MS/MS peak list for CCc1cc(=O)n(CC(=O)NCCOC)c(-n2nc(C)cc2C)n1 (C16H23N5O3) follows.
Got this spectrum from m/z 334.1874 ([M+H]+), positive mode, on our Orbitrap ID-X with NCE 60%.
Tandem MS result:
(44.0493, 5),
(45.0333, 25),
(56.0492, 30),
(58.0649, 6),
(59.0488, 3),
(68.0127, 3),
(69.0078, 3),
(74.0597, 8),
(97.0756, 100),
(109.0756, 66),
(123.0549, 69),
(146.0708, 3),
(201.1133, 4),
(219.1240, 60),
(231.1246, 8)
